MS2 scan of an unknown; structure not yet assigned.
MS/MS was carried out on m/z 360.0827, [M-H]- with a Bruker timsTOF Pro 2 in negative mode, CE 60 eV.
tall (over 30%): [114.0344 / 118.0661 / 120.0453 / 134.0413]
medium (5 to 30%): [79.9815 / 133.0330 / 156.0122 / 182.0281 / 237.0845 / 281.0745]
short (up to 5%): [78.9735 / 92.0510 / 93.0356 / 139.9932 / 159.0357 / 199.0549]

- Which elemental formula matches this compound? C17H16FN3O3S
- Which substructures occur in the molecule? amide; sulfonamide; benzene ring; indole; aryl fluoride
- Proposed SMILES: CC(NC(=O)c1cc2cc(F)ccc2[nH]1)c1ccc(S(N)(=O)=O)cc1
